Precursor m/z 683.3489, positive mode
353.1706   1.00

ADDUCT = [2M+Na]+
FORMULA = C16H22N6O2
FRAGMENTS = 353.1706 C16H22N6NaO2+
INSTRUMENT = Bruker timsTOF Pro 2
COLLISION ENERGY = stepped 20/40/60 eV
CCS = 257.7
